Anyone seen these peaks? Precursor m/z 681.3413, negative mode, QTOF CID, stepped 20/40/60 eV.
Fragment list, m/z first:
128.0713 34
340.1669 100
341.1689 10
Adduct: [2M-H]-
Formula: C19H23N3O3
Fragments: 340.1669 C19H22N3O3-, 128.0713 C6H10NO2-
Rdbe: 10
Smiles: Cc1nn(-c2ccccc2)c(C)c1CC(=O)N1CCC(C(=O)O)CC1
